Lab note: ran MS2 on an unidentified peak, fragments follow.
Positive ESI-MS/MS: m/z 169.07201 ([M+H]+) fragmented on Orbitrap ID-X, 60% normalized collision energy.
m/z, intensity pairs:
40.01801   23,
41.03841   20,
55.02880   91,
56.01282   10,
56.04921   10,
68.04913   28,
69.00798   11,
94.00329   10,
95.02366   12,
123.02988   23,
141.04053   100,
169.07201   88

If [M+H]+ is correct, the neutral compound is 169.07201 - 1.0073 = 168.0647 Da.
Formula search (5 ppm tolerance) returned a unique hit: C6H8N4O2 [0.0 ppm; RDBE 5].
With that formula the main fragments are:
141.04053 C4H5N4O2+, loss of ethylene (C2H4)
123.02988 C4H3N4O+, loss of C2H6O
95.02366 C4H3N2O+, loss of C2H6N2O
68.04913 C4H6N+, loss of C2H3N3O2
55.02880 C2H3N2+, loss of C4H6N2O2
41.03841 C3H5+, loss of C3H4N4O2
40.01801 C2H2N+, loss of C4H7N3O2
What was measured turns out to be O=C(O)C1=NC2=NCCCN2N1, i.e. C6H8N4O2.
